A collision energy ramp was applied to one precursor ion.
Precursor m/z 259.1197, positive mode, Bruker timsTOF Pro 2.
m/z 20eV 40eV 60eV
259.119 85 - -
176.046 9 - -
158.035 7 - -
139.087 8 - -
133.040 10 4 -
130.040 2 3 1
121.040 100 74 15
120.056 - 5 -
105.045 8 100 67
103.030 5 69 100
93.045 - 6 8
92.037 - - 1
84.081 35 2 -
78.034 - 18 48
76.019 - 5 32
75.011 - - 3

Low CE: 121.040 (C6H5N2O+) most intense. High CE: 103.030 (C6H3N2+) most intense.
Question: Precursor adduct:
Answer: [M+H]+
Question: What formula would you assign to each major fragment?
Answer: 133.040 C7H5N2O+; 121.040 C6H5N2O+; 105.045 C6H5N2+; 103.030 C6H3N2+; 78.034 C5H4N+; 76.019 C5H2N+
Question: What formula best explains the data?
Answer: C13H14N4O2
Question: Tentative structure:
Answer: CC(C)(C)c1nc(Cn2cc(C#N)ccc2=O)no1
